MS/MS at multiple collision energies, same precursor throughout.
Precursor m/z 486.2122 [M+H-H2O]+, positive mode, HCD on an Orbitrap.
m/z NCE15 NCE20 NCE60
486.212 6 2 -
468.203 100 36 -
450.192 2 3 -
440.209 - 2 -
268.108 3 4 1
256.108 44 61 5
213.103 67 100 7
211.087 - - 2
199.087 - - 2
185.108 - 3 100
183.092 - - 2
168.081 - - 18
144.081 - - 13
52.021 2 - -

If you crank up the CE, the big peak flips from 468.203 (C27H26N5O3+) to 185.108 (C12H13N2+).
Peak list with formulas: 468.203 C27H26N5O3+, 256.108 C14H14N3O2+, 213.103 C13H13N2O+, 185.108 C12H13N2+, 168.081 C12H10N+, 144.081 C10H10N+
Neutral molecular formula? C27H29N5O5
Connectivity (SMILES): CC(C)C1(O)NC(=O)C(CC2(O)c3ccccc3N3C(=O)C(C)(C)NC32)n2c1nc1ccccc1c2=O
Substance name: Scequinadoline I
Organisms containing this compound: Pseudallescheria boydii
